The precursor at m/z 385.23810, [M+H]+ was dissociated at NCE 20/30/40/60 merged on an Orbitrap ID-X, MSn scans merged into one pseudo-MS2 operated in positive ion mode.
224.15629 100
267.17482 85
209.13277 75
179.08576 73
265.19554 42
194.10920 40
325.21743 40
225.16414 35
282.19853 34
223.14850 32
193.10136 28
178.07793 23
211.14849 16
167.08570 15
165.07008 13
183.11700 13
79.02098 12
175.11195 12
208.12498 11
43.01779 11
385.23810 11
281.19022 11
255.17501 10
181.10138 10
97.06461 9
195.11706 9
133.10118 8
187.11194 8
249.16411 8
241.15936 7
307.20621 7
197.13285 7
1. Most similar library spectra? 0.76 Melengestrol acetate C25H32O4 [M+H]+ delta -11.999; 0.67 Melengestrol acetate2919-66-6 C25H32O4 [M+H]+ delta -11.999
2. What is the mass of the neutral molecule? 384.2301
3. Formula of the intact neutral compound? C24H32O4
4. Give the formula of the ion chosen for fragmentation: C24H33O4+
5. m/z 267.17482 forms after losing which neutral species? C5H10O3
